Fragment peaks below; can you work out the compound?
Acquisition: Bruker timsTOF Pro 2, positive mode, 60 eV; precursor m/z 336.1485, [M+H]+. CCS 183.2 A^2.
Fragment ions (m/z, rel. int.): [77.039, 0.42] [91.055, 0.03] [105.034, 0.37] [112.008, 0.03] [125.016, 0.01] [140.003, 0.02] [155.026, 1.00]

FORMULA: C17H22ClN3O2
SMILES: COc1ccc(CN2CCCC(c3nnc(C)o3)C2C)cc1Cl
